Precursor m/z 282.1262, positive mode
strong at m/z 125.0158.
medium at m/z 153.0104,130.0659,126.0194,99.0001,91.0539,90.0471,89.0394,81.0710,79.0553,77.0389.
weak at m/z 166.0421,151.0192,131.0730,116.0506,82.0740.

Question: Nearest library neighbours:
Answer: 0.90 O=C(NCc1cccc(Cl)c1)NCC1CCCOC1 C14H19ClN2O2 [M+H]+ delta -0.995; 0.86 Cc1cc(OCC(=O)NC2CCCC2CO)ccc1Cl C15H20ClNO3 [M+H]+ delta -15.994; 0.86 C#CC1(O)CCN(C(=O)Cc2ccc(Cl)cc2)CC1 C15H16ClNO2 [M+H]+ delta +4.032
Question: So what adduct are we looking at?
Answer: [M+H]+
Question: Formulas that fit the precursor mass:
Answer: C11H21FNO4P (-1.1 ppm), C15H20ClNO2 (+2.4 ppm), C11H18F3N3S (+5.6 ppm); 24 CHNOPSFCl formulas within 10 ppm
Question: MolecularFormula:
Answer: C15H20ClNO2
Question: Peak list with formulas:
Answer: 125.0158 C7H6Cl+, 89.0394 C7H5+, 79.0553 C6H7+
Question: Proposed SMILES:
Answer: Cc1c(Cl)cccc1C(=O)N(C)C1CCC(O)CC1
Question: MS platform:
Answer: Bruker timsTOF Pro 2
Question: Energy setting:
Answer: 60 eV
Question: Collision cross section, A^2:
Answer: 165.1
